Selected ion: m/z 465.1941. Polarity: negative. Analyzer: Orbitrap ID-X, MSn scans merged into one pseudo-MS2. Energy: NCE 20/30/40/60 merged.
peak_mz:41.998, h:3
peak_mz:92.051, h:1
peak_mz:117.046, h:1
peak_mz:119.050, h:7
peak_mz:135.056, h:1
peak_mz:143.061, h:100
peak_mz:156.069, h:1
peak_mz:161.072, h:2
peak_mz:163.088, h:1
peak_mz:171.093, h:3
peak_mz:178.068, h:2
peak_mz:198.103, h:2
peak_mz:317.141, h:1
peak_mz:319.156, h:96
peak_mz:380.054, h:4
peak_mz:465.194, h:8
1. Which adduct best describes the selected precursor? [M-H]-
2. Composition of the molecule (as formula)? C28H26N4O3
3. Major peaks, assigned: 319.156 C19H19N4O-; 171.093 C11H11N2-; 143.061 C9H7N2-; 119.050 C8H7O-
4. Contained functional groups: amide, benzene ring, pyridine, piperidine
5. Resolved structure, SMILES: O=C(Nc1cccc(C(=O)N2CCC(c3c[nH]c4ncccc34)CC2)c1)C1Cc2ccccc2O1
